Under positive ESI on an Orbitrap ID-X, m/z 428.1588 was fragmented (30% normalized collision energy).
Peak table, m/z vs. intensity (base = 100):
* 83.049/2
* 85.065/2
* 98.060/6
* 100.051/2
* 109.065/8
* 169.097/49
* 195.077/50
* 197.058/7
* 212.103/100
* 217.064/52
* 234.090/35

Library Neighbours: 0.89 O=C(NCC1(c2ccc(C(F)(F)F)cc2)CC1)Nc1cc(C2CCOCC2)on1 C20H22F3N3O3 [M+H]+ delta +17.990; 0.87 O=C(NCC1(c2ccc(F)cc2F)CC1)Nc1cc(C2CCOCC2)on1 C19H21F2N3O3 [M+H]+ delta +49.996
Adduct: [M+H]+
Formula: C20H21F4N3O3
Rdbe: 10
Groups: urea; benzene ring; trifluoromethyl; aryl fluoride
Smiles: O=C(NCC1(c2cc(F)cc(C(F)(F)F)c2)CC1)Nc1cc(C2CCOCC2)on1
